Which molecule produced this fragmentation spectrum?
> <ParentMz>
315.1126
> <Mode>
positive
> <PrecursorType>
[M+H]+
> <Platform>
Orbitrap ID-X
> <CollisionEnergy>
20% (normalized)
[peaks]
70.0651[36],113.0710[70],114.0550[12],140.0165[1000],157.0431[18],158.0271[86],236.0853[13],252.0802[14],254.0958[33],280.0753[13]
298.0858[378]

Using [M+H]+, the arithmetic 315.1126 - 1.0073 gives 314.1053 Da for M.
Even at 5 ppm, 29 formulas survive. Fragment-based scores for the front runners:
C12H24ClFN2S2 -0.1 ppm, 85%
C10H12F2N8O2 +0.6 ppm, 38%
C11H16FN6O2P -1.0 ppm, 38%
C12H18N4O4S +1.4 ppm, 100%
C9H19FN4O5S -2.2 ppm, 40%
With C12H18N4O4S, the peak at m/z 113.0710 becomes C5H9N2O+; with C12H24ClFN2S2 it stays unassigned.
Fragment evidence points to C12H18N4O4S; deviation +1.4 ppm, 6 rings plus double bonds.
Proposed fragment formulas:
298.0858 C12H16N3O4S+, loss of ammonia (H3N)
254.0958 C11H16N3O2S+, loss of CH3NO2
140.0165 C6H6NOS+, loss of C6H13N3O3
113.0710 C5H9N2O+, loss of C7H10N2O3S
70.0651 C4H8N+, loss of C8H11N3O4S
Rough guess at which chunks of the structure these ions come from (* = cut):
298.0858 *C(=O)NCCCC(NC(=O)c1sc(C)nc1C)C(=O)O
140.0165 *C(=O)c1sc(C)nc1C
113.0710 *C(*)CCCNC(N)=O
Structure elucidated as Cc1nc(C)c(C(=O)NC(CCCNC(N)=O)C(=O)O)s1; its formula is C12H18N4O4S.
